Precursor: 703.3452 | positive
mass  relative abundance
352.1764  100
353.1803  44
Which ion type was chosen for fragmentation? [2M+H]+
From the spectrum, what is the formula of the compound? C19H21N5O2
Annotate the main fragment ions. 352.1764 C19H22N5O2+
How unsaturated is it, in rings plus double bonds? 12
MS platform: Bruker timsTOF Pro 2
Which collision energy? 20 eV
CCS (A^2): 274.5
